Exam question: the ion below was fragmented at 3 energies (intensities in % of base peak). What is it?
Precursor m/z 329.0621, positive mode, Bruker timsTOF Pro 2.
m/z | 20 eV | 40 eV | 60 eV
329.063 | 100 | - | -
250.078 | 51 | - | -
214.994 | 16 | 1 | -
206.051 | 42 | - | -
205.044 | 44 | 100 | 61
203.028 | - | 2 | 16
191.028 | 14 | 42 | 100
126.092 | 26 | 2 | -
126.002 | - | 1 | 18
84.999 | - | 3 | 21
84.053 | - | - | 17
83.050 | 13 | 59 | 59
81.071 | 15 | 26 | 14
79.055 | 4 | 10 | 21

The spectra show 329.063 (C13H17N2O4S2+) as the strongest signal at low energy, with 191.028 (C9H7N2OS+) taking its place at high energy.
Q: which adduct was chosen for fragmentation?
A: [M+H]+
Q: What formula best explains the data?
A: C13H16N2O4S2
Q: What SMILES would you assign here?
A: CS(=O)(=O)c1sccc1-c1noc(CCC2CCOC2)n1
